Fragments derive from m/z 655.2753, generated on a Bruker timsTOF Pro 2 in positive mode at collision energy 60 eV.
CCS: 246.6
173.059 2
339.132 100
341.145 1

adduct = [2M+Na]+
neutral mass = 316.1423
formula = C17H20N2O4
fragments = 339.132 C17H20N2NaO4+
smiles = CCc1ccc2occ(C(=O)N3CC(OC)CC3C(N)=O)c2c1
name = (2S,4S)-1-(5-ethyl-1-benzofuran-3-carbonyl)-4-methoxypyrrolidine-2-carboxamide
